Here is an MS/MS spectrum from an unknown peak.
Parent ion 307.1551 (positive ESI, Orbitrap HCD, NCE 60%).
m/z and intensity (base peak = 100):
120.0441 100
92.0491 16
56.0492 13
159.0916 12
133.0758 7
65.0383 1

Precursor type [M+H]+; M(neutral) = 307.1551 - 1.0073 = 306.1478 Da.
Filtering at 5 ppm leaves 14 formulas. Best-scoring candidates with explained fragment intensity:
C8H16F2N10O +0.5 ppm, 100%
C18H18N4O -0.8 ppm, 100%
C15H19FN4O2 -4.5 ppm, 100%
Candidate C18H18N4O preferred (-0.8 ppm, RDBE 12); candidates such as C8H16F2N10O achieve the same coverage only with more heteroatom kinds.
Breaking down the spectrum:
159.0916 C10H11N2+, loss of C8H8N2O
133.0758 C8H9N2+, loss of C10H10N2O
120.0441 C7H6NO+, loss of C11H13N3
92.0491 C6H6N+, loss of C12H13N3O
56.0492 C3H6N+, loss of C15H13N3O
What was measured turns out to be Cc1nc2ccccc2n1C1CN(C(=O)Cc2cccnc2)C1, i.e. C18H18N4O.
